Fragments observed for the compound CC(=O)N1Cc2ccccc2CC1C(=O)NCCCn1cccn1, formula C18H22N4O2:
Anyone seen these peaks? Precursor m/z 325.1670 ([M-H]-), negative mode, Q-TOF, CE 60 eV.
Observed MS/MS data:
picco 67.030 int. 999
picco 115.053 int. 312
picco 115.055 int. 361
picco 116.048 int. 134
picco 130.065 int. 524
picco 156.082 int. 100
picco 158.059 int. 215
CCS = 177.8
